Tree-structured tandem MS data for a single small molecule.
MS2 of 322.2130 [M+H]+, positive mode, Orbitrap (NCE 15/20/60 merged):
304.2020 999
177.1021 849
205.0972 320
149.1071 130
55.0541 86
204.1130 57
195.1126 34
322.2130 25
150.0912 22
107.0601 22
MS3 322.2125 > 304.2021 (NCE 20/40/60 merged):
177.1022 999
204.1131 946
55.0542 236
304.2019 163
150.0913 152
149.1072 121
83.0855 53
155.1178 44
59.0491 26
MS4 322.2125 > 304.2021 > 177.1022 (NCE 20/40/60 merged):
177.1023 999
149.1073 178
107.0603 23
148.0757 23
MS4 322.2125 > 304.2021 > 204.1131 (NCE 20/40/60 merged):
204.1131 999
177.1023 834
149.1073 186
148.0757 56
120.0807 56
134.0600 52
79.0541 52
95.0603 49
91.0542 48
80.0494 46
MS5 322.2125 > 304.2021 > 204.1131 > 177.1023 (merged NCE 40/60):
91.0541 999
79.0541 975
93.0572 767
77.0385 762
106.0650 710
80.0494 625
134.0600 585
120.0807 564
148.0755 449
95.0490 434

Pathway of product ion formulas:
C17H28N3O3+ -(H2O)-> C17H26N3O2+ -(C7H13NO)-> C10H13N2O+
C17H28N3O3+ -(H2O)-> C17H26N3O2+ -(C6H12O)-> C11H14N3O+ -(CHN)-> C10H13N2O+
1. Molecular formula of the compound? C17H27N3O3
2. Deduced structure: CCC(C)C(CO)NC(=O)Cn1nc2c(cc1=O)CCCCC2
